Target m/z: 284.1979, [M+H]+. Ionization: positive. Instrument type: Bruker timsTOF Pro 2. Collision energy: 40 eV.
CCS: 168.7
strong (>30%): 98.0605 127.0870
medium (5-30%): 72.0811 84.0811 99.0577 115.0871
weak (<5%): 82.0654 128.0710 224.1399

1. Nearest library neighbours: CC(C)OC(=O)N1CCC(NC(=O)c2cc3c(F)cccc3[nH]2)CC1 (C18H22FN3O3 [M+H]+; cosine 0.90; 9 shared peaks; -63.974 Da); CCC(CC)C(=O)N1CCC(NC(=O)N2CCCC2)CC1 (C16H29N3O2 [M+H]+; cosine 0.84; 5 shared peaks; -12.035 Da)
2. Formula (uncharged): C14H25N3O3
3. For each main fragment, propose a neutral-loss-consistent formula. 127.0870 C6H11N2O+, 98.0605 C5H8NO+, 84.0811 C5H10N+
4. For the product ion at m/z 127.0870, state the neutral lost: C8H15NO2
5. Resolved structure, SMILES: CC(C)OC(=O)N1CCC(NC(=O)N2CCCC2)CC1
